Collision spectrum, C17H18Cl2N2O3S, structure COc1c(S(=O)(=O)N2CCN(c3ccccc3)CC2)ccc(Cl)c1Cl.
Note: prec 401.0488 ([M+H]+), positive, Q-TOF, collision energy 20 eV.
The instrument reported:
               M/Z Relative intensity         assignment
========================================================
          162.1160                100          C10H14N2+
          401.0495                 69    C17H19Cl2N2O3S+
          120.0813                 14            C8H10N+
          161.1077                  6          C10H13N2+
